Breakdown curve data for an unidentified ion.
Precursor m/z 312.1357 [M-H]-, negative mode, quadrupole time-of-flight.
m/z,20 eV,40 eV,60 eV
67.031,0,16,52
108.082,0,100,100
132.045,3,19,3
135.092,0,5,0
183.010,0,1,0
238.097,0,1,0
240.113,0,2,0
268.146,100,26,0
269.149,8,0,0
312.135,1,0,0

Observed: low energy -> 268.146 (C16H18N3O-) base peak; high energy -> 108.082 (C7H10N-) base peak.
Major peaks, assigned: 268.146 C16H18N3O-; 132.045 C8H6NO-; 108.082 C7H10N-; 67.031 C3H3N2-
Formula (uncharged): C17H19N3O3
Candidate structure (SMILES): O=C(O)Cc1cccc(NC(=O)c2ccnn2CC2CCC2)c1
